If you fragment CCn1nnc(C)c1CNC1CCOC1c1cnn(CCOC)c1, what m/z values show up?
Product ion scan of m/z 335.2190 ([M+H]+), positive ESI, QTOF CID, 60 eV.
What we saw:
- 80.050 / 3
- 81.046 / 6
- 84.056 / 100
- 95.060 / 2
- 96.057 / 4
- 107.061 / 5
- 112.088 / 23
- 119.062 / 2
- 121.076 / 3
- 124.088 / 2
- 139.087 / 16
